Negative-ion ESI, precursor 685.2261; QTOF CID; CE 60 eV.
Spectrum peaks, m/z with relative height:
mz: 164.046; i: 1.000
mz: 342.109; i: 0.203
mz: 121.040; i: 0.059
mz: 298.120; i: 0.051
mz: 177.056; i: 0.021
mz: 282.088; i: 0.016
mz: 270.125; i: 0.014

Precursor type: [2M-H]-
Molecular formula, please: C17H17N3O5
In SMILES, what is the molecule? COc1ccc(C(CC(=O)O)NC(=O)c2ccc(C(N)=O)cn2)cc1
